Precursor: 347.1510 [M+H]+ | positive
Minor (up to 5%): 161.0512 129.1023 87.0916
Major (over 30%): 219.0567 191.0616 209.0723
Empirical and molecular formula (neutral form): C17H19FN4O3. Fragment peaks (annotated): 219.0567 C11H8FN2O2+; 191.0616 C10H8FN2O+. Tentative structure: CC(=O)N1CCN(C(=O)Cn2cnc3cc(F)c(C)cc3c2=O)CC1. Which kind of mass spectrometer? Orbitrap ID-X. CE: NCE 30%.
